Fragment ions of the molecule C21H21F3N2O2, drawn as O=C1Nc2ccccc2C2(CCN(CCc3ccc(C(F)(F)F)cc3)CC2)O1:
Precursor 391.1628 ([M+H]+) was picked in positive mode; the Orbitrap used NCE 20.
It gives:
>30% | 202.0840 [C10H11F3N+] / 391.1661
5-30% | 146.0963 [C10H12N+] / 347.1737 [C20H22F3N2+]
